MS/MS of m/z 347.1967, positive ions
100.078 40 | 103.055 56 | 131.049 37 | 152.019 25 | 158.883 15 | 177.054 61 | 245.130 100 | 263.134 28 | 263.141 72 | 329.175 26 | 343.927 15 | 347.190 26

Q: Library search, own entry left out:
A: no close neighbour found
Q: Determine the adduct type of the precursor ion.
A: [M+H]+
Q: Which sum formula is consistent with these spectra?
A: C19H26N2O4
Q: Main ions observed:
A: 245.130 C14H17N2O2+, 177.054 C10H9O3+, 131.049 C9H7O+, 103.055 C8H7+, 100.078 C5H10NO+
Q: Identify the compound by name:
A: 4-{3-[4-(2,2-dimethylpropanoyl)piperazin-1-yl]-3-oxopropyl}benzoic acid
Q: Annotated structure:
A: CC(C)(C)C(=O)N1CCN(C(=O)CCc2ccc(C(=O)O)cc2)CC1
Q: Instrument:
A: Bruker timsTOF Pro 2
Q: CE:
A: stepped 20/40/60 eV
Q: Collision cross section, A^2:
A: 258.4
